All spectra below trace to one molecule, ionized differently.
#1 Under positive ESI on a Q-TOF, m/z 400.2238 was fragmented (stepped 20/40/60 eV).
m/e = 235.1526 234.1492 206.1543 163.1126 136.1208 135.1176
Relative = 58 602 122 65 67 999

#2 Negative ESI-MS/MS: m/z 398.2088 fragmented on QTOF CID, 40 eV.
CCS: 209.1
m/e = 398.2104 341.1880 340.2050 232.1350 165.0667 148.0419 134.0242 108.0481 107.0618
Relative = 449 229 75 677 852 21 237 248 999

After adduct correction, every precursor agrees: 399.2165 from 400.2238 as [M+H]+, 399.2161 from 398.2088 as [M-H]-.
Question: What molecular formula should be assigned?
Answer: C22H29N3O4
Question: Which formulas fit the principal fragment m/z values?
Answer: from the [M+H]+ precursor, 234.1492 C14H20NO2+, 206.1543 C13H20NO+, 163.1126 C11H15O+, 135.1176 C10H15+
Question: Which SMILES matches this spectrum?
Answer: CC(NC(=O)C12CC3CC(CC(C3)C1)C2)C(=O)Nc1cccc(OCC(N)=O)c1
